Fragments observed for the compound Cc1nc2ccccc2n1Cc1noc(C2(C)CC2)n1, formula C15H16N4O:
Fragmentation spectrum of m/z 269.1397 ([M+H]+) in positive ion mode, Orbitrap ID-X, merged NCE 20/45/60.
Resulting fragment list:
55.054 = 13; 56.013 = 3; 79.054 = 4; 83.049 = 6; 92.049 = 9; 104.049 = 3; 106.065 = 6; 131.060 = 32; 132.068 = 40; 133.076 = 7; 139.087 = 3; 145.076 = 30; 146.084 = 7; 170.071 = 3; 172.087 = 24; 188.082 = 16; 269.140 = 100
